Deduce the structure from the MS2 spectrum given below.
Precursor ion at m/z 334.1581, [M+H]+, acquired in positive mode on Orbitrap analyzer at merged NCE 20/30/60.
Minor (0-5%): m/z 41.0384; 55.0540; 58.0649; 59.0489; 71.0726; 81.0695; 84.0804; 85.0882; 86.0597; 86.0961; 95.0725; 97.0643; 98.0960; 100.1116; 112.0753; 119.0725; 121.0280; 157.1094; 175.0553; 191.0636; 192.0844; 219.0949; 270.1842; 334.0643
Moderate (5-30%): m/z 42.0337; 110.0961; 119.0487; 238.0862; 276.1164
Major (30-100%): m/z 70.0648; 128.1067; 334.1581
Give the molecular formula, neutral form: C17H23N3O2S
Which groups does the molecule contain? amide; tertiary amine; nitrile; morpholine; thiophene
Proposed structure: CC1CN(CC(=O)Nc2sc3c(c2C#N)CCCC3)CC(C)O1
